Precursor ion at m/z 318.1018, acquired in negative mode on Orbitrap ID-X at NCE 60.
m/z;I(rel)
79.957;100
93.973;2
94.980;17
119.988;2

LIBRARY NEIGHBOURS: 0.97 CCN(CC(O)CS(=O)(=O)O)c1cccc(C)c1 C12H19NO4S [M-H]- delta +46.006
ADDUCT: [M-H]-
FORMULA: C13H21NO6S
FRAGMENTS: 94.980 CH3O3S-; 79.957 O3S-
CLASS: Benzene and substituted derivatives / Methoxybenzenes
SMILES: CCN(CC(O)CS(=O)(=O)O)c1cc(OC)cc(OC)c1
NAME: DAOS
